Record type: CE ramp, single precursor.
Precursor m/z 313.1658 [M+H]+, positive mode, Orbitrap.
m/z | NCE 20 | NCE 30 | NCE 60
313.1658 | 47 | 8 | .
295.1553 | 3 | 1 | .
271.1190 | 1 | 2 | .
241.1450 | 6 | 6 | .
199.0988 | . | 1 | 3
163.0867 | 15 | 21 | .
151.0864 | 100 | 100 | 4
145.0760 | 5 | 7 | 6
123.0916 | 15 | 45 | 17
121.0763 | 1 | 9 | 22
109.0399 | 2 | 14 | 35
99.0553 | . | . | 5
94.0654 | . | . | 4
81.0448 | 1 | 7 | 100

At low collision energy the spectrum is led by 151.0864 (C8H11N2O+); at high energy, 81.0448 (C4H5N2+) takes over.
Formula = C17H20N4O2
Smiles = O=C1CCN(C(=O)Cc2ccn(C(C)C)n2)c2ccccc2N1
